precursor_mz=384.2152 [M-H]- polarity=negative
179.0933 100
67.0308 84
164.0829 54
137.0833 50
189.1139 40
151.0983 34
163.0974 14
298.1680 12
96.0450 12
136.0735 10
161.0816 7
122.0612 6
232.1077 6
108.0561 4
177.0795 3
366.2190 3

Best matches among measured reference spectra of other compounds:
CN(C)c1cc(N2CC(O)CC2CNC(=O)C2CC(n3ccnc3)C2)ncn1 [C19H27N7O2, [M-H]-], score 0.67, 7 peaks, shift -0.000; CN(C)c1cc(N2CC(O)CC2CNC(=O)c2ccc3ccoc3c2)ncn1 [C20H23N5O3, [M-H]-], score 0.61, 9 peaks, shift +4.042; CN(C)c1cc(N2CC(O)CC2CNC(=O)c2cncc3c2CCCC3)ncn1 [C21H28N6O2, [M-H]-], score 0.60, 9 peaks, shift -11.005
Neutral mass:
385.2226
Possible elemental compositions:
C19H27N7O2 (-0.4 ppm), C13H33Cl2N9 (-2.9 ppm), C16H28FN7O3 (-3.3 ppm), C20H36NO2PS (+5.3 ppm); 47 CHNOPSFCl formulas within 10 ppm
Formula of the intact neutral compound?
C19H27N7O2
Main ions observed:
298.1680 C16H20N5O-; 189.1139 C10H13N4-; 179.0933 C8H11N4O-; 164.0829 C8H10N3O-; 163.0974 C8H11N4-; 151.0983 C7H11N4-; 137.0833 C6H9N4-; 67.0308 C3H3N2-
Elucidated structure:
CN(C)c1cc(N2CC(O)CC2CNC(=O)C2CC(n3cccn3)C2)ncn1
Which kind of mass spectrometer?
Bruker timsTOF Pro 2
CE:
40 eV
Collision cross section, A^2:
199.4
